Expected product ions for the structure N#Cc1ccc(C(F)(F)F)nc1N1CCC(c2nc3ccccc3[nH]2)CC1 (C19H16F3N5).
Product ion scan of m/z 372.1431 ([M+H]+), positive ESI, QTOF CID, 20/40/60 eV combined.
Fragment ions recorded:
dominant (30-100%):
372.144 [C19H17F3N5+]
intermediate (5-30%):
185.108 [C12H13N2+] 157.076 [C10H9N2+] 169.077 [C11H9N2+] 200.043 [C8H5F3N3+] 252.075 [C12H9F3N3+] 254.091 [C12H11F3N3+] 156.069
minor (0-5%):
170.084 158.084 119.061 [C7H7N2+] 180.038 [C8H4F2N3+] 171.092 [C11H11N2+] 132.068 107.061 131.061 [C8H7N2+] 159.092 [C10H11N2+] 183.091 [C12H11N2+] 145.077 [C9H9N2+]
